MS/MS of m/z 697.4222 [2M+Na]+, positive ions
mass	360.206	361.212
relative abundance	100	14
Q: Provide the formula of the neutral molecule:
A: C18H28FN3O2
Q: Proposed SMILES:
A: COCC1CCCN(C(=O)NCC(c2ccc(F)cc2)N(C)C)C1
Q: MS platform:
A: Bruker timsTOF Pro 2
Q: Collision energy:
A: 20/40/60 eV combined
Q: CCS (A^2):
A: 255.0
